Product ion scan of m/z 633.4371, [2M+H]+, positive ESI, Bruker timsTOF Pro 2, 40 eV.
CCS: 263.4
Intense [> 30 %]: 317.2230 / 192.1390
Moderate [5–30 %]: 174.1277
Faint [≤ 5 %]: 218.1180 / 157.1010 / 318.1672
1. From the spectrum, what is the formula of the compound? C19H28N2O2
2. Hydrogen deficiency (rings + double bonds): 7
3. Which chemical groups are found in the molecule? alcohol; urea; benzene ring; piperidine
4. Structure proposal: O=C(NC1CCCCC1)N1CCC(CO)(c2ccccc2)CC1
5. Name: N-cyclohexyl-4-(hydroxymethyl)-4-phenylpiperidine-1-carboxamide
